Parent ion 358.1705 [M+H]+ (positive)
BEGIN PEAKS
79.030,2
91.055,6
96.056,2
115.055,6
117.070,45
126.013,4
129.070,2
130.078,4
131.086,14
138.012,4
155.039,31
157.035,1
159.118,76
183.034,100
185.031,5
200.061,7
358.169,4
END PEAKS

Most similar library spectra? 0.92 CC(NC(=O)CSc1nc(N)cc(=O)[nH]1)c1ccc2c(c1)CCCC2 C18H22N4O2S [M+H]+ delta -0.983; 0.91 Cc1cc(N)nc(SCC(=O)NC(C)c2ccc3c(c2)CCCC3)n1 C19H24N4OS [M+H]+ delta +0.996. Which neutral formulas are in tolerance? C13H18F3N9 (-1.4 ppm), C18H23N5OS (+2.5 ppm), C16H25FN3O3P (+4.1 ppm), C12H26Cl2FN7 (+6.0 ppm), C19H24N3O2P (+7.3 ppm); 51 CHNOPSFCl formulas within 10 ppm. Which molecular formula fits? C18H23N5OS. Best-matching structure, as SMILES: CC(NC(=O)CSc1nc(N)cc(N)n1)c1ccc2c(c1)CCCC2. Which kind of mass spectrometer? Bruker timsTOF Pro 2. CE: stepped 20/40/60 eV. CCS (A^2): 195.3.
